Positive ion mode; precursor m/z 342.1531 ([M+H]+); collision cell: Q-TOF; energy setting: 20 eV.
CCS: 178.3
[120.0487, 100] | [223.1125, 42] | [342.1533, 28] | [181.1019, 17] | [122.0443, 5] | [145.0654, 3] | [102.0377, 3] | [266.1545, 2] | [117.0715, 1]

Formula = C20H23NO2S
Fragments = 223.1125 C16H15O+; 181.1019 C14H13+; 120.0487 C4H10NOS+
Rdbe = 10
Groups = amide, benzene ring
Name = 4-(3,4-diphenylbutanoyl)-1lambda4-thiomorpholin-1-one
Smiles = c1cccc(CC(CC(=O)N2CCS(=O)CC2)c2ccccc2)c1
